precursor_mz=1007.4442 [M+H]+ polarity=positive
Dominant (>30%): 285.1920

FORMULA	C43H66N12O12S2
FRAGMENTS	285.1920 C13H25N4O3+
SMILES	CCC(C)C1NC(=O)C(Cc2ccc(O)cc2)NC(=O)C(N)CSSCC(C(=O)N2CCCC2C(=O)NC(CC(C)C)C(=O)NCC(N)=O)NC(=O)C(CC(N)=O)NC(=O)C(CCC(N)=O)NC1=O
NAME	oxystin
REPORTED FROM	Oxystelma esculentum
INSTRUMENT	Orbitrap ID-X
COLLISION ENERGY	20% (normalized)
